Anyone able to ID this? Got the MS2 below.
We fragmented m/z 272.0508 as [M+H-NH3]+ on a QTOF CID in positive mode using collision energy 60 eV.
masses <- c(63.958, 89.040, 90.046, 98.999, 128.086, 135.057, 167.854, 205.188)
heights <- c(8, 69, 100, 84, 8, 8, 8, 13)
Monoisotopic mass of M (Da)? 288.0699
Parent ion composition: C12H15ClNO2S+
To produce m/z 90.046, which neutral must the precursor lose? C5H9ClNO2S
Determine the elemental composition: C12H17ClN2O2S
Total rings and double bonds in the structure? 5
Structure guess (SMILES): O=S(=O)(c1ccc(Cl)cc1C)N1CCCC(N)C1
